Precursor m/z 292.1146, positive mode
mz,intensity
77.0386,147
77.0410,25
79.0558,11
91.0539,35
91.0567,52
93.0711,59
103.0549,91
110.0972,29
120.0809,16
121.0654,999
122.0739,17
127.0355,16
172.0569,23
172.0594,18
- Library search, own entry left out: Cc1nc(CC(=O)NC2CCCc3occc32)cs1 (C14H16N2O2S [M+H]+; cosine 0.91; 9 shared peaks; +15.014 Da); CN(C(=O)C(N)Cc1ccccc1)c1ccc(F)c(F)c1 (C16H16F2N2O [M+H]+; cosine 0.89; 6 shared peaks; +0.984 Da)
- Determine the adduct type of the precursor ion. [M+H]+
- Candidate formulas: C16H15F2NO2 (+0.8 ppm), C10H21Cl2F2N3 (-2.5 ppm), C13H16F3NO3 (-3.1 ppm), C6H19ClFN7OS (+9.9 ppm); 33 CHNOPSFCl formulas within 10 ppm
- Molecular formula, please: C13H16F3NO3
- What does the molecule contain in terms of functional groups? amide; furan; trifluoromethyl
- Write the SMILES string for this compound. CC(OCC(F)(F)F)C(=O)NC1CCCc2occc21
- Instrument: Bruker timsTOF Pro 2
- Collision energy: 20/40/60 eV combined
- Collision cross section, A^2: 155.4
